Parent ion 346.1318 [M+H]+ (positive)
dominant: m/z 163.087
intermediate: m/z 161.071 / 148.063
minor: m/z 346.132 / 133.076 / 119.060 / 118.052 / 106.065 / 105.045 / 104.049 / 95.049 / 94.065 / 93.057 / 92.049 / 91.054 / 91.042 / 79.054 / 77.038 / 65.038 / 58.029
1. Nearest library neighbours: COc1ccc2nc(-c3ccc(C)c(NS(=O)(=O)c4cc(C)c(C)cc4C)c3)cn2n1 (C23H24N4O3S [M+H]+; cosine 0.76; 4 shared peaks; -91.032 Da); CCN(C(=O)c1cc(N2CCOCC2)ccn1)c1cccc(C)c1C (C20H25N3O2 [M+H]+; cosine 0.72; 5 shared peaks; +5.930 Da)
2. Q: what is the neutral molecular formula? C18H20ClN3O2
3. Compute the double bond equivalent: 10
4. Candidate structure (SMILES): Cn1nc2c(cc1=O)CC(NC(=O)CCc1cccc(Cl)c1)CC2
5. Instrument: Orbitrap ID-X, MSn scans merged into one pseudo-MS2
6. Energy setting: merged NCE 20/30/40/60
